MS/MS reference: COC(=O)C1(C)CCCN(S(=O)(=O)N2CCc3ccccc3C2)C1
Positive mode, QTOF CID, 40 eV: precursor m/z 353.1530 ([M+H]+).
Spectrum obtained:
strong (>30%): 98.097 [C6H12N+] 132.082 [C9H10N+] 162.059 [C6H12NO2S+] 192.069 [C7H14NO3S+] 293.133 [C15H21N2O2S+]
medium (5-30%): 96.081 [C6H10N+] 117.058 [C8H7N+] 130.066 [C9H8N+]
weak (<5%): 69.070 [C5H9+] 105.070 [C8H9+] 115.055 [C9H7+] 124.007 160.043 [C6H10NO2S+] 196.044 [C9H10NO2S+]
CCS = 172.4
